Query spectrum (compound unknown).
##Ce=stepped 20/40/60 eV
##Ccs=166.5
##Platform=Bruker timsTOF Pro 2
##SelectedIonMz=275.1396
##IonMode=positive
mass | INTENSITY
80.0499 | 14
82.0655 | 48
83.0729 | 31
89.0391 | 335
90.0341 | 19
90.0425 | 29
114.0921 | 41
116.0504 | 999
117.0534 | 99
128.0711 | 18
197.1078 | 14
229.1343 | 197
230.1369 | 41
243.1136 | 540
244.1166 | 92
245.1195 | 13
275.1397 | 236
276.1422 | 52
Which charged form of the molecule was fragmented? [M+H]+
Elemental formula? C15H18N2O3
Structure, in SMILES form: COCC1(C(=O)O)CCCN1Cc1cccc(C#N)c1
